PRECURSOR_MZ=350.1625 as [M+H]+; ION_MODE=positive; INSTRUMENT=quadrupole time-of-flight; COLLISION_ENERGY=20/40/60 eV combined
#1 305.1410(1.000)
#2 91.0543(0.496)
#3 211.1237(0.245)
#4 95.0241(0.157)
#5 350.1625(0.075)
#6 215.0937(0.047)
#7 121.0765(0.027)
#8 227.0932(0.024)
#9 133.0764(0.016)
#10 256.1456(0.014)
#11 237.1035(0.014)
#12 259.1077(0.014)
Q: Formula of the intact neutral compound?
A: C19H19N5O2
Q: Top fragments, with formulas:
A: 305.1410 C18H17N4O+, 215.0937 C11H11N4O+, 211.1237 C14H15N2+, 95.0241 C4H3N2O+, 91.0543 C7H7+
Q: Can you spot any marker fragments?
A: 91.0543 = benzyl/tropylium
Q: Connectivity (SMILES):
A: NC(=O)CN(Cc1ccccc1)c1cccc(NC(=O)c2cc[nH]n2)c1
